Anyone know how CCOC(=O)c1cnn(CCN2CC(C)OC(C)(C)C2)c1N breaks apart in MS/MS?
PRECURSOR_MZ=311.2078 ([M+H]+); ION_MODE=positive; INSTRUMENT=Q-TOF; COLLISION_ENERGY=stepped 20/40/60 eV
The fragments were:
m/z 311.208, rel_int 100, assignment C15H27N4O3+
m/z 156.139, rel_int 96, assignment C9H18NO+
m/z 84.081, rel_int 30, assignment C5H10N+
m/z 239.150, rel_int 22, assignment C11H19N4O2+
m/z 193.109, rel_int 15, assignment C9H13N4O+
m/z 110.035, rel_int 10, assignment C4H4N3O+
m/z 98.096, rel_int 10, assignment C6H12N+
m/z 136.051, rel_int 9, assignment C6H6N3O+
